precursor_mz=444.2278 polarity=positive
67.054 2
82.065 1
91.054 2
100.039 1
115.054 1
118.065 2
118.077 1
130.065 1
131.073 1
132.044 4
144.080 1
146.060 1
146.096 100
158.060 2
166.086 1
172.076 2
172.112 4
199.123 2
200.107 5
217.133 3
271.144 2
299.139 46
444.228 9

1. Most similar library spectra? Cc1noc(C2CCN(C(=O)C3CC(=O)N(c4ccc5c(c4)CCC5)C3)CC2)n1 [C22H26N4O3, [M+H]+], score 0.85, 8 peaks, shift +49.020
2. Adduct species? [M+H]+
3. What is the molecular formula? C27H29N3O3
4. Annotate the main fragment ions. 299.139 C17H19N2O3+, 200.107 C13H14NO+, 172.112 C12H14N+, 146.096 C10H12N+, 132.044 C8H6NO+
5. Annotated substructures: amide; lactam; benzene ring; piperidine
6. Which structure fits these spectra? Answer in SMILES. O=C1Nc2ccccc2C1C1CCN(C(=O)C2CC(=O)N(c3ccc4c(c3)CCC4)C2)CC1
7. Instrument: Orbitrap ID-X
8. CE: NCE 20/30/60 merged
